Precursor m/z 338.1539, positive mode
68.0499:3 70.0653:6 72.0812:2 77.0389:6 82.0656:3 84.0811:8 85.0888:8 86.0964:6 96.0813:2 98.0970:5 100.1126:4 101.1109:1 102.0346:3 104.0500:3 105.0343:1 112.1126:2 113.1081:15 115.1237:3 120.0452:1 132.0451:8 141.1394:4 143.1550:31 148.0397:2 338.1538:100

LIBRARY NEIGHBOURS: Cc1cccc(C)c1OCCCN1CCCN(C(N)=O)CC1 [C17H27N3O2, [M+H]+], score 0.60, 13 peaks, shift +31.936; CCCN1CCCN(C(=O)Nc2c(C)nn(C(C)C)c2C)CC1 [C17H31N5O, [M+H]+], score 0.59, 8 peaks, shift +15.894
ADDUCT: [M+H]+
FORMULA: C16H23N3O3S
FRAGMENTS: 143.1550 C8H19N2+; 132.0451 C8H6NO+; 113.1081 C6H13N2+; 86.0964 C5H12N+; 85.0888 C5H11N+; 84.0811 C5H10N+; 77.0389 C6H5+; 70.0653 C4H8N+
SMILES: CCCN1CCCN(S(=O)(=O)Cc2noc3ccccc23)CC1
INSTRUMENT: Bruker timsTOF Pro 2
COLLISION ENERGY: stepped 20/40/60 eV
CCS: 172.3
